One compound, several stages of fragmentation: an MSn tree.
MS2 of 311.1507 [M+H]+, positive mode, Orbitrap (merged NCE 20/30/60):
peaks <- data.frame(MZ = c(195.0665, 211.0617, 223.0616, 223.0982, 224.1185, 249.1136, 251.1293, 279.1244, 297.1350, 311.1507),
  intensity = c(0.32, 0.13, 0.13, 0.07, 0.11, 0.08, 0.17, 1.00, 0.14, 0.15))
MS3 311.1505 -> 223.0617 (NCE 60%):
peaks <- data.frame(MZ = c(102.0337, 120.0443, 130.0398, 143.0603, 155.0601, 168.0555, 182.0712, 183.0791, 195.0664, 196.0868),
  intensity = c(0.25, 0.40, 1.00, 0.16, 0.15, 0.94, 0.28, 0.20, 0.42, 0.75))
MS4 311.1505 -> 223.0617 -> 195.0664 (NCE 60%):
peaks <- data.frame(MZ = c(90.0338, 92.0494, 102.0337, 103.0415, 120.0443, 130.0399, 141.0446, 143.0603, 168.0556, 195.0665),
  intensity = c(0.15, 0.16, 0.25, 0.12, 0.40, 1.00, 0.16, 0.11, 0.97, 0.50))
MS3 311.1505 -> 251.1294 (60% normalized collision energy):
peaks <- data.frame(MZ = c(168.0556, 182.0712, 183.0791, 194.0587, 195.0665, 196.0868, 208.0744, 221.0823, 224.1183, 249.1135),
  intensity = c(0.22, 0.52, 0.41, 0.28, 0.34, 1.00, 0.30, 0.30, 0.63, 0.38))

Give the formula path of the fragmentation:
C17H19N4O2+ -(C5H12O)-> C12H7N4O+ -(CO)-> C11H7N4+
C17H19N4O2+ -(C2H4O2)-> C15H15N4+
{"formula": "C17H18N4O2", "smiles": "COC(=O)C(C#N)c1nc2ccccc2nc1N1CCCCC1"}
